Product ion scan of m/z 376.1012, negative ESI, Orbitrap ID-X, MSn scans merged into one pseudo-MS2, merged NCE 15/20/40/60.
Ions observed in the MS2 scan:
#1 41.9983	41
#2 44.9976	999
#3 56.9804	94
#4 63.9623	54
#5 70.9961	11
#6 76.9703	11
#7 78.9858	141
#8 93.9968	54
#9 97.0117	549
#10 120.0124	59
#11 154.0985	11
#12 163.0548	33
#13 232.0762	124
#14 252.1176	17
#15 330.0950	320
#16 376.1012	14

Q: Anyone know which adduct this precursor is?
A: [M+HCOO]-
Q: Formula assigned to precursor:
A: C14H22N3O5S2-
Q: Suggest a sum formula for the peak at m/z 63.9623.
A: O2S-
Q: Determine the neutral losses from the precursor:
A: CH2O2 (formic acid from the adduct) to 330.0950
Q: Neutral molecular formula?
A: C13H21N3O3S2
Q: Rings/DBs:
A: 5
Q: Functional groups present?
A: amide; tertiary amine; sulfonamide; piperazine; thiophene
Q: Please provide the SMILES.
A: Cc1csc(C(=O)NCCN2CCN(S(C)(=O)=O)CC2)c1
